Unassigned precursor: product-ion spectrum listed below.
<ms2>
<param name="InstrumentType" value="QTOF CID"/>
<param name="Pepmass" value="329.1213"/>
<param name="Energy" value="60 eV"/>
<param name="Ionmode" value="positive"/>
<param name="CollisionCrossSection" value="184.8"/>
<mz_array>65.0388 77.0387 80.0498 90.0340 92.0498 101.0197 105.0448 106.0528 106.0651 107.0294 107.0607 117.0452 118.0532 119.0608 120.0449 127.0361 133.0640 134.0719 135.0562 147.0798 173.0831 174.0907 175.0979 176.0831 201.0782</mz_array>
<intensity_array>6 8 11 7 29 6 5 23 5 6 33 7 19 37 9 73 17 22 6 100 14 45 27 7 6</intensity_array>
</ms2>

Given [M+H]+, one obtains M = 329.1213 - 1.0073 = 328.1140 Da.
63 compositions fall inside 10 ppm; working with C17H14F2N4O (+1.4 ppm; RDBE 12).
Main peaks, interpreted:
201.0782 C10H9N4O+, loss of C7H6F2
175.0979 C9H11N4+, loss of C8H4F2O
127.0361 C7H5F2+, loss of C10H10N4O
120.0449 C7H6NO+, loss of C10H9F2N3
92.0498 C6H6N+, loss of C11H9F2N3O
90.0340 C6H4N+, loss of C11H11F2N3O
77.0387 C6H5+, loss of C11H10F2N4O; phenyl
Annotation: Cc1n[nH]c(-c2ccc(NC(=O)Cc3ccc(F)c(F)c3)cc2)n1, C17H14F2N4O
Caveat: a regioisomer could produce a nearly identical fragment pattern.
